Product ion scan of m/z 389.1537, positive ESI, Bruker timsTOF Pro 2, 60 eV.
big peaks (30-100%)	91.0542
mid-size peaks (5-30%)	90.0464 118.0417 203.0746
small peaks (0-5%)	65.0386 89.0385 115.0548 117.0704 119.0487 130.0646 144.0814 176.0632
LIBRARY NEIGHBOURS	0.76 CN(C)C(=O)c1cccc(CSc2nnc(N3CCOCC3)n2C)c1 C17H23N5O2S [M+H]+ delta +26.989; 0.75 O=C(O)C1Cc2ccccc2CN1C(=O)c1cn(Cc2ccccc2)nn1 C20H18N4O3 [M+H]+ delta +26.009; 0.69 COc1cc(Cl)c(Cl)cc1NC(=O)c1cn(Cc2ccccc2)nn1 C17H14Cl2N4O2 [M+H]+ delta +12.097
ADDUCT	[M+H]+
FORMULA	C18H18F2N6O2
FRAGMENTS	203.0746 C7H9F2N4O+, 119.0487 C8H7O+, 91.0542 C7H7+
SMILES	O=C(c1ccc(Cn2cccn2)cc1)N1CCn2c(nn(CC(F)F)c2=O)C1
